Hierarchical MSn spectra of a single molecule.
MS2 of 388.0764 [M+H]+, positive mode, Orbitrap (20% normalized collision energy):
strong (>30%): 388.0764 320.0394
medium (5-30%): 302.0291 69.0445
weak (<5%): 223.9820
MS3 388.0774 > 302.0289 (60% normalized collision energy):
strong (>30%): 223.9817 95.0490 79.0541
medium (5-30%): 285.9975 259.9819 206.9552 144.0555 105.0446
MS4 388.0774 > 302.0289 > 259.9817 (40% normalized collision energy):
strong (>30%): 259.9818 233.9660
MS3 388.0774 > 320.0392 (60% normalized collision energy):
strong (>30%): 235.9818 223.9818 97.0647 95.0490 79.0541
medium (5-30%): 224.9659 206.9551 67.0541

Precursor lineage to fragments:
C17H19BrN5O+ -(C3H6N2O)-> C14H13BrN3+ -(C3H6)-> C11H7BrN3+
C17H19BrN5O+ -(C3H4N2)-> C14H15BrN3O+
Formula: C17H18BrN5O
Smiles: OC1CC(Cn2ccnc2)CC1Nc1nccc2c(Br)cncc12
